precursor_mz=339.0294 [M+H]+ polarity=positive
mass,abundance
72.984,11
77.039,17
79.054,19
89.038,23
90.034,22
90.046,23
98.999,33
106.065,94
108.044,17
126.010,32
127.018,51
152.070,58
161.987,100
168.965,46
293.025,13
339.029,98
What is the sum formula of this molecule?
C15H12Cl2N2O3
Which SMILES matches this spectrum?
O=C(O)Cc1ccc(NC(=O)Nc2ccc(Cl)cc2Cl)cc1
Instrument:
Orbitrap ID-X, MSn scans merged into one pseudo-MS2
Collision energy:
merged NCE 20/30/40/60
